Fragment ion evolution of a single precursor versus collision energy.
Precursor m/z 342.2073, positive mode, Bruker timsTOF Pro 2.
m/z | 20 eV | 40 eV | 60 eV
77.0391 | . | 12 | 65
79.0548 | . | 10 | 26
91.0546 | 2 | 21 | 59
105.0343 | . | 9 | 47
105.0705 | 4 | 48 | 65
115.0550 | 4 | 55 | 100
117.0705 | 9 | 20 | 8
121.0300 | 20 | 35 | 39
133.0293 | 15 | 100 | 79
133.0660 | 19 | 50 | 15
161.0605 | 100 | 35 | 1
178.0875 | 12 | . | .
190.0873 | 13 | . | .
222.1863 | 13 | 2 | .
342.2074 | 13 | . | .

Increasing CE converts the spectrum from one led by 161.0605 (C10H9O2+) to one led by 115.0550 (C9H7+).
Adduct: [M+H]+
Fragment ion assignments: 190.0873 C11H12NO2+; 178.0875 C10H12NO2+; 161.0605 C10H9O2+; 133.0660 C9H9O+; 133.0293 C8H5O2+; 121.0300 C7H5O2+; 117.0705 C9H9+; 115.0550 C9H7+
Q: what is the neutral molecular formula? C21H27NO3
What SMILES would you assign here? O=C(c1ccccc1OC1CC1)N1CC2(CCC2)C1C1CCOCC1
